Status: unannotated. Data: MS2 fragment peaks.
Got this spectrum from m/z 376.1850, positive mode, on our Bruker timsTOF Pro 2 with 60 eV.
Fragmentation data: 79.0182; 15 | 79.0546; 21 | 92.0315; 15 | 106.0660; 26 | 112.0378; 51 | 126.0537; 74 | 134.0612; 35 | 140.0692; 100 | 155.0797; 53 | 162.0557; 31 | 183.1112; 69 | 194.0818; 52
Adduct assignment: [M+H]+. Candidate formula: C17H24F3N3O3. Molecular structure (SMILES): CCc1[nH]c(C(=O)N2CCCN(CC(F)(F)F)CC2)c(C)c1C(=O)OC.
